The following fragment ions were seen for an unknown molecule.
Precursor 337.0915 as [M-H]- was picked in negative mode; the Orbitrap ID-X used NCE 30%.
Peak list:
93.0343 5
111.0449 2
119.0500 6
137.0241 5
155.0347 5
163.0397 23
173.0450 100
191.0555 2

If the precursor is [M-H]-, then M = 337.0915 + 1.0073 = 338.0988 Da.
45 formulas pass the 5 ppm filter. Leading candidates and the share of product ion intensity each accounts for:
C10H19N4O7P -1.1 ppm, 100%
C14H17F3O6 +3.1 ppm, 100%
C12H14N6O6 +3.8 ppm, 100%
C16H18O8 -4.1 ppm, 100%
Coverage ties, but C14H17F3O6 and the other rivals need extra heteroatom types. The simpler C16H18O8 is right (-4.1 ppm; RDBE 8).
Going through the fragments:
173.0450 C7H9O5-, loss of C9H8O3
163.0397 C9H7O3-, loss of C7H10O5; coumarate
155.0347 C7H7O4-, loss of C9H10O4
119.0500 C8H7O-, loss of C8H10O7
93.0343 C6H5O-, loss of C10H12O7
Fragment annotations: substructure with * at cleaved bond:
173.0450 *C1C(O)CC(O)(C(=O)O)CC1O
163.0397 *OC(=O)C=Cc1ccc(O)cc1
119.0500 *C=Cc1ccc(O)cc1
93.0343 *c1ccc(O)cc1
Which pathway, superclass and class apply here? Shikimates and Phenylpropanoids; Phenylpropanoids (C6-C3)
Documented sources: Malus pumila, Malus domestica, Vaccinium corymbosum
Name: 4-p-Coumaroylquinic acid; Formula: C16H18O8; SMILES: OC(=O)C1(O)CC(O)C(OC(=O)C=Cc2ccc(O)cc2)C(O)C1
